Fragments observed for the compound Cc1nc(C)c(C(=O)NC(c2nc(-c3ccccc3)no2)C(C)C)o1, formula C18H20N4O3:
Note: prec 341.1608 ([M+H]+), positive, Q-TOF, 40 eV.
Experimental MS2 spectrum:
195.114, 1000; 124.040, 972; 96.045, 630; 98.061, 319; 72.082, 40; 109.065, 37; 104.050, 34; 84.045, 33
